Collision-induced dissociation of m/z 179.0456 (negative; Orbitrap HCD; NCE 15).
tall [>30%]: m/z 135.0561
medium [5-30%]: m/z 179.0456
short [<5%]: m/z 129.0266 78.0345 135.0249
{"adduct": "[M-H]-", "formula": "C8H8N2O3", "fragments": "135.0561 C7H7N2O-", "neutral_losses": "CO2 (carbon dioxide) to 135.0561", "smiles": "CNC(=O)c1cccc(C(=O)O)n1"}
